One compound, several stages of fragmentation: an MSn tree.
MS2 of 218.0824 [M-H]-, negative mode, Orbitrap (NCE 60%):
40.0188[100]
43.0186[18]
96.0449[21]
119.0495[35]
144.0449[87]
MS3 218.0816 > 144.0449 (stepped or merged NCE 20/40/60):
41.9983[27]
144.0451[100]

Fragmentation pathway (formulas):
C12H12NO3- -(C3H6O2)-> C9H6NO-
formula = C12H13NO3
smiles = O=C(O)C1CCCN1C(=O)c1ccccc1
